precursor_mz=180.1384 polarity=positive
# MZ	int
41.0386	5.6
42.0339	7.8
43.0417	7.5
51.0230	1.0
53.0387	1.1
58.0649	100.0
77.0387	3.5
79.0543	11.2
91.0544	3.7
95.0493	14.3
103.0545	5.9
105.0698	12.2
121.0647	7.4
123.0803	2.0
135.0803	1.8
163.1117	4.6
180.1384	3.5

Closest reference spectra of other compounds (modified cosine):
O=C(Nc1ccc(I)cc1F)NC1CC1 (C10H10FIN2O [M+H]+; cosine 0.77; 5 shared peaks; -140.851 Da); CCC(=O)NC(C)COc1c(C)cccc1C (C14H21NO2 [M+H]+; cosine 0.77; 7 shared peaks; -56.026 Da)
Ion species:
[M+H]+
Mass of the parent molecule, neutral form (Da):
179.1310
Formula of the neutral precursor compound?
C11H17NO
Precursor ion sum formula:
C11H18NO+
Are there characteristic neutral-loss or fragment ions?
77.0387 = phenyl
RDBE:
4
Identify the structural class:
Phenol ethers
Anyone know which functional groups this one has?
primary amine; benzene ring
Name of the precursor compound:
Mexiletine
In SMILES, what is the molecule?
Cc1cccc(C)c1OCC(C)N
Instrument:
Orbitrap ID-X, MSn scans merged into one pseudo-MS2
CE:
merged NCE 15/20/30/40/60
